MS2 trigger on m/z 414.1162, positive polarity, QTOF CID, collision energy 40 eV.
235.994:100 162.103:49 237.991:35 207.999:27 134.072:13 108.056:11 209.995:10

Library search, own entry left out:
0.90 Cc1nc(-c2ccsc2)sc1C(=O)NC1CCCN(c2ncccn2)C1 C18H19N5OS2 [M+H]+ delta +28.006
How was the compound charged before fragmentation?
[M+H]+
Neutral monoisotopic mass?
413.1077
Possible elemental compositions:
C20H20ClN5OS (+2.9 ppm), C18H20FNO9 (-8.0 ppm), C15H22F3N3O3S2 (+8.4 ppm); 193 CHNOPSFCl formulas within 10 ppm
Top-ranked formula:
C20H20ClN5OS
Total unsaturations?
13
Structure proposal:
Cc1nc(-c2cccc(Cl)c2)sc1C(=O)NC1CCCN(c2ncccn2)C1
